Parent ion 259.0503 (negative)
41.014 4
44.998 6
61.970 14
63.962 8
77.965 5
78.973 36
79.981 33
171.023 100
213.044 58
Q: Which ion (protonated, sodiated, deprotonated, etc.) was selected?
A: [M+HCOO]-
Q: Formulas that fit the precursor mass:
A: C6H12ClFN2O3 (+0.2 ppm), C7H10N4O2S (-1.6 ppm), C7H16ClO3P (-2.2 ppm), C15H6N2 (-4.7 ppm); 9 CHNOPSFCl formulas within 5 ppm
Q: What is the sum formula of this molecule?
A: C7H10N4O2S
Q: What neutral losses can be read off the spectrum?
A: CH2O2 (formic acid from the adduct) to 213.044
Q: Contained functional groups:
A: aniline nitrogen, sulfonamide, guanidine, benzene ring
Q: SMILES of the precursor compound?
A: c1cc(S(=O)(=O)N=C(N)N)ccc1N
Q: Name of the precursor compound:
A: sulfaguanidine
Q: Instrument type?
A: Orbitrap ID-X, MSn scans merged into one pseudo-MS2
Q: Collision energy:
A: merged NCE 15/20/40/60
